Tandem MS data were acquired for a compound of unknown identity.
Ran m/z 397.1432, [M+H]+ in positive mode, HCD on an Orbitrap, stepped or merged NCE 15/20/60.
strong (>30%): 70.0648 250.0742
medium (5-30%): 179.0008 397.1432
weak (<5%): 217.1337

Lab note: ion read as [M+H]+, so M = 397.1432 - 1.0073 = 396.1359 Da.
Elemental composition C21H21ClN4O2 (+1.6 ppm, RDBE 13), picked from 81 formulas within 5 ppm.
Peak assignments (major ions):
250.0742 C12H13ClN3O+, loss of C9H9NO
179.0008 C8H4ClN2O+, loss of C13H18N2O
70.0648 C4H8N+, loss of C17H14ClN3O2; pyrrolinium (proline/pyrrolidine immonium)
Structural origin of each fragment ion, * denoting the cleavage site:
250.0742 *N1CCCC1c1nc(-c2cccc(Cl)c2)no1
179.0008 *c1nc(-c2cccc(Cl)c2)no1
70.0648 *C1CCCN1*
The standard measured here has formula C21H21ClN4O2 and structure O=C(NCCc1ccccc1)N1CCCC1c1nc(-c2cccc(Cl)c2)no1.
